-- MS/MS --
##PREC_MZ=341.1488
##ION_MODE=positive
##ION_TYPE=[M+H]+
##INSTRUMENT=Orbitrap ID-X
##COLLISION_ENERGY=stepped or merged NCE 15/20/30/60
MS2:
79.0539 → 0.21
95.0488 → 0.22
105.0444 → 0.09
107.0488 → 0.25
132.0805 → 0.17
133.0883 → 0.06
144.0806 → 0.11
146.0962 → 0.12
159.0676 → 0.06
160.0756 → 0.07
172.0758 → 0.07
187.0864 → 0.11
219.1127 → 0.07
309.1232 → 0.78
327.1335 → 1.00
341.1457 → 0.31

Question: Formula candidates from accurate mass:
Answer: C14H21ClN6O2 (+0.2 ppm), C14H29ClN2OS2 (+1.6 ppm), C19H20N2O4 (-2.3 ppm), C10H19F3N8S (+2.9 ppm), C12H25FN4O2S2 (+3.6 ppm); 31 CHNOPSFCl formulas within 5 ppm
Question: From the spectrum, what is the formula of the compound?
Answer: C19H20N2O4
Question: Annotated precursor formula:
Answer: C19H21N2O4+
Question: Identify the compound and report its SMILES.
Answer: COC(=O)N1CCc2ccc(NC(=O)COc3ccccc3)cc2C1
